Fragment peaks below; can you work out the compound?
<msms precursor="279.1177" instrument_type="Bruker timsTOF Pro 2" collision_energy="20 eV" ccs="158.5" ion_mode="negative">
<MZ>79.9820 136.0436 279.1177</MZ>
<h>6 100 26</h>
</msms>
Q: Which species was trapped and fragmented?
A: [M-H]-
Q: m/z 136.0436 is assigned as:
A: C4H10NO2S-
Q: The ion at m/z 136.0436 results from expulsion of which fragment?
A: C10H9N
Q: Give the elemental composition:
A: C14H20N2O2S
Q: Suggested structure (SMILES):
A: O=S(=O)(CCCC)NCCc1c[nH]c2ccccc12
Q: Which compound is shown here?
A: N-[2-(1H-indol-3-yl)ethyl]butane-1-sulfonamide
